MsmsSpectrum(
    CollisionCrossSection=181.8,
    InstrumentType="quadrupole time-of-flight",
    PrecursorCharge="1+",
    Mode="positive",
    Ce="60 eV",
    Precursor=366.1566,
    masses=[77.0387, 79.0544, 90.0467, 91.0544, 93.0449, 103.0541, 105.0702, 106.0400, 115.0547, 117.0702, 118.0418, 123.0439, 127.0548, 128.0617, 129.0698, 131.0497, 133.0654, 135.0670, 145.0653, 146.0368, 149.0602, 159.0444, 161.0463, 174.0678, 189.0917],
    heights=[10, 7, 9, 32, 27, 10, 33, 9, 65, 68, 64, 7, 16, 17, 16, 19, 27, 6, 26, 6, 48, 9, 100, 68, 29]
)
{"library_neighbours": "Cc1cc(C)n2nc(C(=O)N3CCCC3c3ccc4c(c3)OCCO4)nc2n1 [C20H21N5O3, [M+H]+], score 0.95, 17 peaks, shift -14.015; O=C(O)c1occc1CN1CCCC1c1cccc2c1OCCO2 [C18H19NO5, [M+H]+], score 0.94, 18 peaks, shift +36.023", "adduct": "[M+H]+", "formula": "C19H19N5O3", "fragments": "189.0917 C12H13O2+, 161.0463 C7H5N4O+, 149.0602 C9H9O2+, 118.0418 C6H4N3+, 117.0702 C9H9+, 115.0547 C9H7+, 105.0702 C8H9+, 91.0544 C7H7+", "smiles": "Cc1ccnc2nc(C(=O)N3CCCC3c3ccc4c(c3)OCCO4)nn12"}
